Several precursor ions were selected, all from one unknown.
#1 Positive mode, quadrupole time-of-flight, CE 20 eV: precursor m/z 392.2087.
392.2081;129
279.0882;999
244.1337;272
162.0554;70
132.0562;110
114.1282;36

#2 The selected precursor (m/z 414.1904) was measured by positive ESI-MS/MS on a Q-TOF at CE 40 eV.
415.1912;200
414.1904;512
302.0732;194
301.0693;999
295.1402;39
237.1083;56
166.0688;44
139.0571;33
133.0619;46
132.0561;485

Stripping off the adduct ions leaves 391.2014 from 392.2087 as [M+H]+, 391.2012 from 414.1904 as [M+Na]+.
{"formula": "C22H25N5O2", "fragments": "from the [M+H]+ precursor, 279.0882 C15H11N4O2+; 244.1337 C15H18NO2+; 162.0554 C9H8NO2+; 132.0562 C7H6N3+; 114.1282 C7H16N+", "smiles": "c12ccccn1c(CNC(=O)c1ccccc1C(=O)N(C)C1CCCCC1)nn2"}
